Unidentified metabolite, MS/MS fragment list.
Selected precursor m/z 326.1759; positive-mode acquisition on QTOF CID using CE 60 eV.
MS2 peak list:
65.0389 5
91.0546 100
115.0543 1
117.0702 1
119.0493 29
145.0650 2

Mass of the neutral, [M+H]+ basis: 326.1759 - 1.0073 = 325.1686 Da
Elemental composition C20H23NO3 (+2.6 ppm, RDBE 10), picked from 29 formulas within 10 ppm.
Identify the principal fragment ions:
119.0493 C8H7O+, loss of C12H17NO2
91.0546 C7H7+, loss of C13H17NO3; benzyl/tropylium
Which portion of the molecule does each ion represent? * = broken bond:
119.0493 *C(=O)c1ccc(C)cc1
91.0546 *c1ccc(C)cc1
This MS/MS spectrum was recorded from COc1cc2c(cc1OC)CCN(C(=O)c1ccc(C)cc1)CC2, which has the formula C20H23NO3.
